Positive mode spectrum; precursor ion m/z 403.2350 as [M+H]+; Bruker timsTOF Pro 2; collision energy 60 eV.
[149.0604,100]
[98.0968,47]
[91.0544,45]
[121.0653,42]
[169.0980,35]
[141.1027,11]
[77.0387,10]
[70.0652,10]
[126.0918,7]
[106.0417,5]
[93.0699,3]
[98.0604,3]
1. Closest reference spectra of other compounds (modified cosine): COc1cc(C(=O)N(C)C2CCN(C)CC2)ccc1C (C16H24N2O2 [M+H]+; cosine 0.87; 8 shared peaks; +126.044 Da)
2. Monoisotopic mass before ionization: 402.2267
3. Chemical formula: C21H30N4O4
4. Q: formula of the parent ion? C21H31N4O4+
5. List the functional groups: amide; lactam; methoxy; urea; benzene ring; piperazine
6. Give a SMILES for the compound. CCN1CCCC(NC(=O)N2CCN(C(=O)c3ccc(C)c(OC)c3)CC2)C1=O
